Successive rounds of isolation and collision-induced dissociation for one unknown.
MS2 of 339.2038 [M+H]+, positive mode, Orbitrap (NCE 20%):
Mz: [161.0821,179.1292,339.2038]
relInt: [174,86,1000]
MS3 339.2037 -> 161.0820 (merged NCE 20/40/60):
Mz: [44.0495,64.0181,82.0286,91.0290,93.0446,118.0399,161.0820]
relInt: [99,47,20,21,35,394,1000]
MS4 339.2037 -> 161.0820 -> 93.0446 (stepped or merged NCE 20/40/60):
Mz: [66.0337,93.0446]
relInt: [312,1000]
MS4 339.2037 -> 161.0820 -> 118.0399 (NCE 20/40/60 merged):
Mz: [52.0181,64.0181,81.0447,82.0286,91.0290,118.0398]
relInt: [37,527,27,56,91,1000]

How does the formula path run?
C17H23N8+ -(C9H14N4)-> C8H9N4+ -(C3H4N2)-> C5H5N2+
C17H23N8+ -(C9H14N4)-> C8H9N4+ -(C2H5N)-> C6H4N3+
- Identify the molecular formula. C17H22N8
- SMILES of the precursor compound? c12ncnc(N3CCN(c4nc(C)cc(NCC)n4)CC3)c1cc[nH]2
